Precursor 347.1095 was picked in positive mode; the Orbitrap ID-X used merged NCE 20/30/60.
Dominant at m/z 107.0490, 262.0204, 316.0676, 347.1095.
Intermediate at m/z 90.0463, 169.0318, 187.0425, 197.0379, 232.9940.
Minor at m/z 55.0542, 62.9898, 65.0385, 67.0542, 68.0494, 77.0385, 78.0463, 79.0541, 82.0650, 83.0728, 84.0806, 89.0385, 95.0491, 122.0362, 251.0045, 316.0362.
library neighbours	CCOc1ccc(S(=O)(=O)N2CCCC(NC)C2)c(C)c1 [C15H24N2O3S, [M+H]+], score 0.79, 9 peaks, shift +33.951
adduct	[M+H]+
formula	C14H22N2O4S2
fragments	316.0676 C13H18NO4S2+; 262.0204 C9H12NO4S2+; 232.9940 C8H9O4S2+; 169.0318 C8H9O2S+; 90.0463 C7H6+
smiles	CNC1CCN(S(=O)(=O)c2cc(S(C)(=O)=O)ccc2C)CC1
